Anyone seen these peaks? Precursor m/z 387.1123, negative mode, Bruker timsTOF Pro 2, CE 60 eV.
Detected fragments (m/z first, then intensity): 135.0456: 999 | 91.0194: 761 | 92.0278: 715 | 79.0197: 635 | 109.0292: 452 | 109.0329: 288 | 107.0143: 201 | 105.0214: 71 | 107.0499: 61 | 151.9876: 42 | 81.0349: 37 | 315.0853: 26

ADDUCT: [M-H]-
PRECURSOR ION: C20H20ClN2O4-
FRAGMENTS: 135.0456 C8H7O2-; 91.0194 C6H3O-; 79.0197 C5H3O-
FORMULA: C20H21ClN2O4
SMILES: CCN(CC)C(=O)c1ccc(NC(=O)c2cccc3c2OCCO3)cc1Cl
